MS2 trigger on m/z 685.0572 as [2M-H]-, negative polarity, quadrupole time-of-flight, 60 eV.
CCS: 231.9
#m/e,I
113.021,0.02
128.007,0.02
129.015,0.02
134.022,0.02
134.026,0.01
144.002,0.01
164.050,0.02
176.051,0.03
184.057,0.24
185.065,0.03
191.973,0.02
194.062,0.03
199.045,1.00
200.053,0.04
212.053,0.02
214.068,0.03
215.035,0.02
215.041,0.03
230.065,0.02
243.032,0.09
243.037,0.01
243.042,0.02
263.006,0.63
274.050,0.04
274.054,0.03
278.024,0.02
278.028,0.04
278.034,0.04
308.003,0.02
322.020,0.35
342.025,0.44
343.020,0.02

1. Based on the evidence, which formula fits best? C14H11F2NO5S
2. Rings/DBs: 9
3. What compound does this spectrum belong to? 3-(2,4-difluoro-6-methoxybenzenesulfonamido)benzoic acid
4. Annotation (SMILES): COc1cc(F)cc(F)c1S(=O)(=O)Nc1cccc(C(=O)O)c1
